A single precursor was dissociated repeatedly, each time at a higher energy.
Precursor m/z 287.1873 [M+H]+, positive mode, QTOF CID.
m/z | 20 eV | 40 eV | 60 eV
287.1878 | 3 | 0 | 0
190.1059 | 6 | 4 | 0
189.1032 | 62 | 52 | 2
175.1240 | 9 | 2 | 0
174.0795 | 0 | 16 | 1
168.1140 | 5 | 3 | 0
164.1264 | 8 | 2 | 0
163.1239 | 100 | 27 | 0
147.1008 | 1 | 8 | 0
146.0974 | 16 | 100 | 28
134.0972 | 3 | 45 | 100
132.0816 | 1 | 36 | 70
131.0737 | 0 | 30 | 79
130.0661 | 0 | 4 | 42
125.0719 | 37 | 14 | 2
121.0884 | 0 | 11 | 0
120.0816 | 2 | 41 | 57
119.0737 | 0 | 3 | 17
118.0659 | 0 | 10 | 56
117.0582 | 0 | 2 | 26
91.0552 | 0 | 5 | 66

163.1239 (C10H15N2+) is most intense at low collision energy but is overtaken by 134.0972 (C9H12N+) at high collision energy.
1. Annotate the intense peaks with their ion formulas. 189.1032 C11H13N2O+, 174.0795 C10H10N2O+, 163.1239 C10H15N2+, 146.0974 C10H12N+, 134.0972 C9H12N+, 132.0816 C9H10N+, 131.0737 C9H9N+, 130.0661 C9H8N+
2. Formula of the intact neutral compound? C16H22N4O
3. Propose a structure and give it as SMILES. C1CN(C)c2ccccc2CN1C(=O)NC1C2CNCC21
